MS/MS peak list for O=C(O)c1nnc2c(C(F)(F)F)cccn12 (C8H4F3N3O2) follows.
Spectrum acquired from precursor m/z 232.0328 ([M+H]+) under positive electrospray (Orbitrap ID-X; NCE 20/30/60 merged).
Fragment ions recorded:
abundant, >30% | 168.0366; 232.0325
less abundant, 5-30% | 121.0394; 146.0210; 146.0347; 148.0303; 188.0428
